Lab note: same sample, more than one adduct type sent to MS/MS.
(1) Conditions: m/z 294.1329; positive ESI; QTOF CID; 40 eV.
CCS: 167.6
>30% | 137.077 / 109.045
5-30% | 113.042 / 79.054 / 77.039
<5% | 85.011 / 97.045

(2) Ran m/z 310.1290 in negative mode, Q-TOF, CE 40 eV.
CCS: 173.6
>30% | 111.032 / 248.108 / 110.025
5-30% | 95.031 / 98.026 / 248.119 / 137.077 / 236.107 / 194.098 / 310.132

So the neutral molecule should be 311.1362 from 294.1329 as [M+H-H2O]+; 311.1363 from 310.1290 as [M-H]-.
1. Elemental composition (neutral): C16H22FNO2S
2. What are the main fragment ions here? from the [M-H]- precursor, 194.098 C11H13FNO-; 137.077 C9H10F-; 111.032 C5H5NO2-; 98.026 C4H4NO2-; 95.031 C6H4F-
3. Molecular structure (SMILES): CC(C)(C(=O)NCC1(O)CCSCC1)c1ccc(F)cc1
4. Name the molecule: 2-(4-fluorophenyl)-N-[(4-hydroxythian-4-yl)methyl]-2-methylpropanamide
